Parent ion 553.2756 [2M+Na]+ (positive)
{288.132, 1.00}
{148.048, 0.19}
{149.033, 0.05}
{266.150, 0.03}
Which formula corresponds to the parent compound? C13H19N3O3. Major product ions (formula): 288.132 C13H19N3NaO3+, 148.048 C5H7N3NaO+. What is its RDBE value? 6. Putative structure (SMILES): Cc1cc(C(=O)NC2(CC(=O)O)CCCCC2)n[nH]1. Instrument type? Bruker timsTOF Pro 2. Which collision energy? stepped 20/40/60 eV. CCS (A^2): 233.4.
